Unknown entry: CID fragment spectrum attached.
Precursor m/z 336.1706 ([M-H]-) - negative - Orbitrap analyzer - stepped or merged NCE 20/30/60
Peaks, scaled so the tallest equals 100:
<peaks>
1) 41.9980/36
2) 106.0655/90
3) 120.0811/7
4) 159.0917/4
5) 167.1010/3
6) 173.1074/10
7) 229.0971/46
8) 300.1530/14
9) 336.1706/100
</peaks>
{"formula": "C20H23N3O2", "name": "3-[1-(3,4-DIMETHYLPHENYL)-2-OXOPYRROLIDIN-3-YL]-1-(2-METHYLPHENYL)UREA", "smiles": "Cc1ccc(N2CCC(NC(=O)Nc3ccccc3C)C2=O)cc1C"}
